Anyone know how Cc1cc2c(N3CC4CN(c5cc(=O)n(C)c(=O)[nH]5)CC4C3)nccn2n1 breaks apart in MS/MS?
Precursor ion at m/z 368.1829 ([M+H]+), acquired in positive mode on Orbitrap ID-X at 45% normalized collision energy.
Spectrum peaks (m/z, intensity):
44.0494 56 C2H6N+
70.0649 307 C4H8N+
81.0445 76 C4H5N2+
111.0915 63 C6H11N2+
120.0806 60
134.0711 163 C7H8N3+
149.0819 96 C7H9N4+
161.0820 206 C8H9N4+
199.0977 113 C11H11N4+
213.1135 75 C12H13N4+
225.1134 97 C13H13N4+
242.1399 161 C13H16N5+
244.1555 999 C13H18N5+
268.1557 177
270.1351 58
294.1349 232
311.1614 735
324.1929 340 C17H22N7+
337.1403 752 C17H17N6O2+
368.1823 141 C18H22N7O2+
